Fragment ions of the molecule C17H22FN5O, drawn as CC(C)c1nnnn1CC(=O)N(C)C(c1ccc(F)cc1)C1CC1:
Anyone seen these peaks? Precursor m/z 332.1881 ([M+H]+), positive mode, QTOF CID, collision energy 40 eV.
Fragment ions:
       mz    height
===================
  149.077       100
  109.045        54
  129.070        11
  134.053         9
  147.061         7
  121.045         2
   84.081         2
